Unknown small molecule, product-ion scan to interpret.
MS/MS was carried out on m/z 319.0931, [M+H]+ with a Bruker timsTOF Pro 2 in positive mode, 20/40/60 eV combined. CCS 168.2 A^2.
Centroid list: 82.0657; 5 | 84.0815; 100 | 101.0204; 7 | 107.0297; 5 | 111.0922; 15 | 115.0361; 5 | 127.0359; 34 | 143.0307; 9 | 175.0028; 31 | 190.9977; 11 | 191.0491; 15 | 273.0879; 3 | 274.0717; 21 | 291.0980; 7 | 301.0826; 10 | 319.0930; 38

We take [M+H]+, so the intact neutral weighs 319.0931 - 1.0073 = 318.0858 Da.
Exam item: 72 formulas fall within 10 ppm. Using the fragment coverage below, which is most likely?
C11H10F4N6O +1.9 ppm, 48%
C15H14N2O6 +2.0 ppm, 40%
C13H16F2N2O3S +2.7 ppm, 64%
The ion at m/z 273.0879 discriminates the candidates: C13H16F2N2O3S gives C12H15F2N2OS+, while C11H10F4N6O offers no subformula.
Best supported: C13H16F2N2O3S, mass error +2.7 ppm, RDBE 6.
Fragment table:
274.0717 C12H14F2NO2S+, loss of formamide (or NH3 + CO) (CH3NO)
191.0491 C6H11N2O3S+, loss of C7H6F2
175.0028 C7H5F2OS+, loss of C6H12N2O2
127.0359 C7H5F2+, loss of C6H12N2O3S
84.0815 C5H10N+, loss of C8H7F2NO3S
Fragment-to-structure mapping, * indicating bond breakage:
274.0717 *CCCCC(*)NS(=O)(=O)c1cc(F)c(C)cc1F
191.0491 *S(=O)(=O)NC1CCCCNC1=O
127.0359 *c1cc(F)c(C)cc1F
Confirmed: Cc1cc(F)c(S(=O)(=O)NC2CCCCNC2=O)cc1F (C13H16F2N2O3S).
